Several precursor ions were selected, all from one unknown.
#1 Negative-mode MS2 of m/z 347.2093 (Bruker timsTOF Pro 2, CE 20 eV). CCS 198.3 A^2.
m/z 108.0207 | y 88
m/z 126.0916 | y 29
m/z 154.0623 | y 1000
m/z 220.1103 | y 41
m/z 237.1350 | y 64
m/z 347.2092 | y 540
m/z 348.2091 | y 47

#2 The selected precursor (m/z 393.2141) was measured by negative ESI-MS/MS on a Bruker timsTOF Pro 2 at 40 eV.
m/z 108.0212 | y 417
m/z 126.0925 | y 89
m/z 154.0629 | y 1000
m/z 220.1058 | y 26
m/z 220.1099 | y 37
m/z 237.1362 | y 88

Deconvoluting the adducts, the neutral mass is 348.2166 from 347.2093 as [M-H]-; 348.2159 from 393.2141 as [M+HCOO]-.
1. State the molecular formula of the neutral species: C18H28N4O3
2. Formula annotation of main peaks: from the [M+HCOO]- precursor, 237.1362 C11H17N4O2-; 220.1099 C11H14N3O2-; 154.0629 C6H8N3O2-; 126.0925 C7H12NO-; 108.0212 C4H2N3O-
3. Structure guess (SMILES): CCOC(=O)c1c[nH]n(C2CCN(C(=O)CC3CCCC3)CC2)c1=N
